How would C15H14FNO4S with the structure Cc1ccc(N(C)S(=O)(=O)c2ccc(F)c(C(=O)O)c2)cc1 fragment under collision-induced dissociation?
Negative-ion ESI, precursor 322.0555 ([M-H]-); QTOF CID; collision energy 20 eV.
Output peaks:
- major, >30%: 157.983 184.045 278.066 [C14H13FNO2S-]
- moderate, 5-30%: 110.016 158.992 [C6H4FO2S-] 276.070
- minor, <5%: 120.079 214.105
